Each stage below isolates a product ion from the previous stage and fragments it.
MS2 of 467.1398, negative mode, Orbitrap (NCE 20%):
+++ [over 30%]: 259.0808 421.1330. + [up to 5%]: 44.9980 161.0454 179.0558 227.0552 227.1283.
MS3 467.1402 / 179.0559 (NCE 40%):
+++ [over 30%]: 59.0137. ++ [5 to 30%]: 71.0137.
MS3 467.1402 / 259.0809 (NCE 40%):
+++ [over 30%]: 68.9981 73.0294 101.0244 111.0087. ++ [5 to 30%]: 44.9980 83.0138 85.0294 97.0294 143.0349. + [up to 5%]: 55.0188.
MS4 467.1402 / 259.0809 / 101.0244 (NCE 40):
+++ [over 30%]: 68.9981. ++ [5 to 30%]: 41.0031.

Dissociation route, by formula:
C18H27O14-, minus C12H16O8 gives C6H11O6-
C18H27O14-, minus C7H12O7 gives C11H15O7-, minus C7H10O4 gives C4H5O3-
Q: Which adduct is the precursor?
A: [M+HCOO]-
Q: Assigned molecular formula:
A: C17H26O12
Q: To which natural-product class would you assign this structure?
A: Terpenoids > Monoterpenoids > Iridoids monoterpenoids
Q: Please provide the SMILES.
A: COC(=O)C1=COC(OC2OC(CO)C(O)C(O)C2O)C2C1C(O)C(O)C2(C)O
Q: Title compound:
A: Lamalbid
